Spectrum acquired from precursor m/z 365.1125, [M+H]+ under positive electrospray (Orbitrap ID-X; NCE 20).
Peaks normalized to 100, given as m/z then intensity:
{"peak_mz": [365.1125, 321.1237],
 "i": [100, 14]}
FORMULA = C20H16N2O5
FRAGMENTS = 321.1237 C19H17N2O3+
GROUPS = lactone, phenol, alcohol, benzene ring, pyridine
SMILES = CCC1(O)C(=O)OCc2c1cc1n(c2=O)Cc2cc3c(O)cccc3nc2-1
NAME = 10-Hydroxycamptothecin
